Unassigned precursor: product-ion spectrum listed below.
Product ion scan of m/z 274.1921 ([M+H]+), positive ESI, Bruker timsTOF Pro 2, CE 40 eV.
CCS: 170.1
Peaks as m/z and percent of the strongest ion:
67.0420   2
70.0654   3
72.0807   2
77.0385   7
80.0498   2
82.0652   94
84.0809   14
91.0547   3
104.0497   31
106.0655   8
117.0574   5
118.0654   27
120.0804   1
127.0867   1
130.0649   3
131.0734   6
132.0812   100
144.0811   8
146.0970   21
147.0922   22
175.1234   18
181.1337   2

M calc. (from [M+H]+): 274.1921 - 1.0073 = 273.1848 Da
10 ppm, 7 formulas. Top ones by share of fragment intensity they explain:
C13H24FN3O2 -1.6 ppm, 31%
C16H23N3O +2.6 ppm, 99%
C14H28NO2P -3.4 ppm, 31%
C9H20FN9 +8.2 ppm, 51%
On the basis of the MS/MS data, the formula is C16H23N3O (+2.6 ppm; 7 rings and double bonds).
Explaining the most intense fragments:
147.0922 C9H11N2+, loss of C7H13NO
132.0812 C9H10N+, loss of C7H14N2O
118.0654 C8H8N+, loss of C8H16N2O
104.0497 C7H6N+, loss of C9H18N2O
82.0652 C5H8N+, loss of C11H16N2O
Fragments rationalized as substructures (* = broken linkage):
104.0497 *C(*)Nc1ccccc1
82.0652 *CN1CCC(*)C1
Answer: N-(cyclopropylmethyl)-2-[3-(phenylamino)pyrrolidin-1-yl]acetamide; C16H23N3O; O=C(CN1CCC(Nc2ccccc2)C1)NCC1CC1
